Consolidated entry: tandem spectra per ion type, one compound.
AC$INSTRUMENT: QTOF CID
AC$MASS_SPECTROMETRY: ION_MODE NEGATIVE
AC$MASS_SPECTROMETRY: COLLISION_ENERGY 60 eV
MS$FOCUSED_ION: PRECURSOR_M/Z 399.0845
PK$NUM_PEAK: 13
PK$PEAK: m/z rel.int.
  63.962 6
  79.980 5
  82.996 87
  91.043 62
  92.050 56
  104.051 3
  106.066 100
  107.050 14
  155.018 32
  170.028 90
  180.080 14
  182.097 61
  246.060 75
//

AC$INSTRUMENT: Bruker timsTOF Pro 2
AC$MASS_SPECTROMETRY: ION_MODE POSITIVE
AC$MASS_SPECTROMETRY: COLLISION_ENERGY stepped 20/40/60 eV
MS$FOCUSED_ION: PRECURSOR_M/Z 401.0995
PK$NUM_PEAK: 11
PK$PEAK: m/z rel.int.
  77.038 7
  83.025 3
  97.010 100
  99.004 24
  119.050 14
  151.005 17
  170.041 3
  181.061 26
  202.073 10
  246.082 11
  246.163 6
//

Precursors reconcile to 400.0918 from 399.0845 as [M-H]-; 400.0922 from 401.0995 as [M+H]+.
Q: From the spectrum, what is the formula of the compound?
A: C20H20N2O3S2
Q: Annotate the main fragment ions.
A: from the [M-H]- precursor, 246.060 C13H12NO2S-, 170.028 C7H8NO2S-, 106.066 C7H8N-, 91.043 C6H5N-, 82.996 C4H3S-
Q: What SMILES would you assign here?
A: Cc1ccc(S(=O)(=O)N(CC(=O)NCc2cccs2)c2ccccc2)cc1
